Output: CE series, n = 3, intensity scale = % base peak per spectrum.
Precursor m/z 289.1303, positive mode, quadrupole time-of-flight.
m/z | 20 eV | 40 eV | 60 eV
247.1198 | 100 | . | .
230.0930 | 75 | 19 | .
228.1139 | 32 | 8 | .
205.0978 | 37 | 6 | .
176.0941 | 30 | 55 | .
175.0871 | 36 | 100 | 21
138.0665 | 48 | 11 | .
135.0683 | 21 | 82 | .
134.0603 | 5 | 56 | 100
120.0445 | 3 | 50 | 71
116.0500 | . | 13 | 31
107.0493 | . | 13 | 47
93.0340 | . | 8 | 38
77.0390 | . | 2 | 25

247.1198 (C12H15N4O2+) is most intense at low collision energy but is overtaken by 134.0603 (C8H8NO+) at high collision energy.
How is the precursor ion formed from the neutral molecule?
[M+H]+
Which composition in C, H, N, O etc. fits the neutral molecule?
C14H16N4O3
Output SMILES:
Cc1nc(C(=O)N2CCN(c3ccc(O)cc3)CC2)no1
